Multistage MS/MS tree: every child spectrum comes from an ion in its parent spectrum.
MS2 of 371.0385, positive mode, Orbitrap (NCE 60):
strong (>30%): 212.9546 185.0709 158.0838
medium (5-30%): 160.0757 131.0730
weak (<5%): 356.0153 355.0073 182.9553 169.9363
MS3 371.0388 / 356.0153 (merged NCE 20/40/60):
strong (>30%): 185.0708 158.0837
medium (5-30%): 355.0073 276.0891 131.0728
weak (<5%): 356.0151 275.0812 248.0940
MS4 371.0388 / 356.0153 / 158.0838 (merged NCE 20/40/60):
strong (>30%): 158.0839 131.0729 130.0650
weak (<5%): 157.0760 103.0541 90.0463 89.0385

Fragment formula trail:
C18H16BrN2O2+, minus CH3 gives C17H13BrN2O2+, minus C7H3BrO2 gives C10H10N2+
adduct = [M+H]+
formula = C18H15BrN2O2
smiles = COc1ccc(Br)cc1C(=O)Nc1cccc2nc(C)ccc12
